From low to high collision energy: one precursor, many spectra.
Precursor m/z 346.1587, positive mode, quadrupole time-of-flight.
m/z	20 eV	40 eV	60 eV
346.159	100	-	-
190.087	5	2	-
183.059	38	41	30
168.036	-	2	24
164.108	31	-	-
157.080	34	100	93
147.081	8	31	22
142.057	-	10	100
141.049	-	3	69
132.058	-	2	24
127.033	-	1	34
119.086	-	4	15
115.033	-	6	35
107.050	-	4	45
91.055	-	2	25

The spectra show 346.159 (C18H24N3O2S+) as the strongest signal at low energy, with 142.057 (C6H10N2S+) taking its place at high energy.
Adduct	[M+H]+
Formula	C18H23N3O2S
Smiles	Cc1sc(NC(=O)N2CCCC2c2ccc(O)cc2)nc1C(C)C
Name	2-(4-hydroxyphenyl)-N-[5-methyl-4-(propan-2-yl)-1,3-thiazol-2-yl]pyrrolidine-1-carboxamide
